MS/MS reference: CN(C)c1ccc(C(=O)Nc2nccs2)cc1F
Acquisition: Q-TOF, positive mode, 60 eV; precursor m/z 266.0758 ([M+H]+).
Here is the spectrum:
123.049  100; 122.041  89; 109.046  81; 77.039  35; 91.054  31; 96.038  31; 97.045  29; 95.030  27; 166.067  25; 117.058  25; 118.066  25; 152.051  22; 138.072  21; 124.056  21; 83.030  16; 104.050  15
Collision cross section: 158.2
